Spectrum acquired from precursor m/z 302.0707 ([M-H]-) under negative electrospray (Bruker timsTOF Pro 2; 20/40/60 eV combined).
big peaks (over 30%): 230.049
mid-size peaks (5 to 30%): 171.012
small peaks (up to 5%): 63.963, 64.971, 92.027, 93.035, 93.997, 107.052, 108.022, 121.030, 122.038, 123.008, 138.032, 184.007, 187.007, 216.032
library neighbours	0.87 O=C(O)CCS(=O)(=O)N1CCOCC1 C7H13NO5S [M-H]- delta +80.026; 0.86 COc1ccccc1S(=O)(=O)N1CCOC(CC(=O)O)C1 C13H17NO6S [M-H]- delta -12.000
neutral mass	303.0777
formula	C12H17NO6S
fragments	230.049 C9H12NO4S-, 184.007 C7H6NO3S-, 171.012 C7H7O3S-, 122.038 C7H6O2-, 93.997 CH4NO2S-
smiles	COc1cccc(S(=O)(=O)N(C)CCC(=O)O)c1OC
